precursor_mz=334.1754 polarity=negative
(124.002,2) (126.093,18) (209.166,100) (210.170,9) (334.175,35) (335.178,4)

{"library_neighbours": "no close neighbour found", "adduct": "[M-H]-", "candidate_formulas": "C15H24F3N3O2 (+1.8 ppm), C18H23F2N3O (+5.2 ppm), C14H30N3O2PS (+9.1 ppm); 28 CHNOPSFCl formulas within 10 ppm", "formula": "C15H24F3N3O2", "fragments": "209.166 C12H21N2O-; 126.093 C7H12NO-", "rdbe": "4", "name": "4-(2-cyclopentylacetyl)-N-(2,2,2-trifluoroethyl)-1,4-diazepane-1-carboxamide", "smiles": "O=C(CC1CCCC1)N1CCCN(C(=O)NCC(F)(F)F)CC1", "instrument": "Bruker timsTOF Pro 2", "collision_energy": "20 eV", "ccs": "176.0"}
